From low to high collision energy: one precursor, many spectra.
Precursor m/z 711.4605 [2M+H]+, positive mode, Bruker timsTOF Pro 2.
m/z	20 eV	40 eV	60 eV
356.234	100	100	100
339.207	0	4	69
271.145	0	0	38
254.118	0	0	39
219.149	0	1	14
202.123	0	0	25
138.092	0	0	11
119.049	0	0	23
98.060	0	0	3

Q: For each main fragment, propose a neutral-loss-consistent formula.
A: 356.234 C21H30N3O2+; 339.207 C21H27N2O2+; 271.145 C16H19N2O2+; 254.118 C16H16NO2+; 219.149 C13H19N2O+; 202.123 C13H16NO+; 138.092 C8H12NO+; 119.049 C8H7O+
Q: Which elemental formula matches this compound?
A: C21H29N3O2
Q: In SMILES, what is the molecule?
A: O=C1CCC(NCc2cccc(C(=O)N3CCCCC3)c2)C2(CCC2)N1
